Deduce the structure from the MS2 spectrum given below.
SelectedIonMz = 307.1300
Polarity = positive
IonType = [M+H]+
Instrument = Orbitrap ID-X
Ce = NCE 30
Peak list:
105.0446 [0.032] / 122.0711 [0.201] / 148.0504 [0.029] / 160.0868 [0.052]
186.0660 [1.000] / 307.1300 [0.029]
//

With [M+H]+ as the ion type, we get M = 307.1300 - 1.0073 = 306.1227.
Entry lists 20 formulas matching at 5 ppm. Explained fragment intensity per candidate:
C8H15F5N6O -0.1 ppm, 80%
C16H14N6O -0.6 ppm, 100%
C8H16ClFN10 -1.5 ppm, 100%
C13H23FN2OS2 -2.8 ppm, 76%
C13H15FN6O2 -4.3 ppm, 100%
Tie-break: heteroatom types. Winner C16H14N6O (-0.6 ppm, RDBE 13); runner-up C8H16ClFN10 needs more element kinds.
Annotated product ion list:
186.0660 C10H8N3O+, loss of C6H7N3
160.0868 C9H10N3+, loss of C7H5N3O
122.0711 C6H8N3+, loss of C10H7N3O
105.0446 C6H5N2+, loss of C10H10N4O
Bond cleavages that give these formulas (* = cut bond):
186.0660 *C(=O)c1cnn(-c2ccccc2)c1N
160.0868 *c1cnn(-c2ccccc2)c1N
122.0711 *NN=Cc1cccnc1
105.0446 *N=Cc1cccnc1
ID: Nc1c(C(=O)NN=Cc2cccnc2)cnn1-c1ccccc1  FORMULA: C16H14N6O
Positional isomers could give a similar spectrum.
